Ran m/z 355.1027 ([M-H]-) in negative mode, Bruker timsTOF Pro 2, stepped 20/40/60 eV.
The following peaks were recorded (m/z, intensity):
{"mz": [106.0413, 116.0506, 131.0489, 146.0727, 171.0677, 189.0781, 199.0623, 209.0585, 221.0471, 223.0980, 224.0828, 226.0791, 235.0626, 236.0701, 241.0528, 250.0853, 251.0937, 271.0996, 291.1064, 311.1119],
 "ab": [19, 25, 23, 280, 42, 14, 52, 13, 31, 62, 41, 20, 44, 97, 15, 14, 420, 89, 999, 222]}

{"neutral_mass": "356.1096", "formula": "C15H15F3N4O3", "fragments": "311.1119 C14H14F3N4O-, 291.1064 C14H13F2N4O-, 271.0996 C14H12FN4O-, 251.0937 C14H11N4O-, 146.0727 C8H8N3-", "smiles": "Cc1cc2ncc(C(=O)N3CCC(C(=O)O)(C(F)(F)F)C3)c(C)n2n1"}
